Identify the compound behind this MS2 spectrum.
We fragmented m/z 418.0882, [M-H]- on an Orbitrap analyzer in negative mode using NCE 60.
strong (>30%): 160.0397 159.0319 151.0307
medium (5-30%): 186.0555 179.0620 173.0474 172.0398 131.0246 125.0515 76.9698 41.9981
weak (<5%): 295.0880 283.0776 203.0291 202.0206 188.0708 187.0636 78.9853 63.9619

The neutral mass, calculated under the [M-H]- assumption, is 418.0882 + 1.0073 = 419.0955 Da.
Mass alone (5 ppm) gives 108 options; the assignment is C19H18FN3O5S, error +0.9 ppm, RDBE 12.
Main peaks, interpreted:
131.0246 C7H3N2O-, loss of C12H14FNO4S
125.0515 C6H6FN2-, loss of C13H11NO5S
76.9698 CHO2S-, loss of C18H16FN3O3
63.9619 O2S-, loss of C19H17FN3O3
41.9981 CNO-, loss of C18H17FN2O4S; cyanate
Possible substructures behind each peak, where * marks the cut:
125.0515 *Nc1ccc(F)c(N*)c1
76.9698 *S(C)(=O)=O
Conclusion: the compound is Cc1ccc2c(c1)C(=O)N(C(C)C(=O)Nc1ccc(F)c(NS(C)(=O)=O)c1)C2=O, formula C19H18FN3O5S.
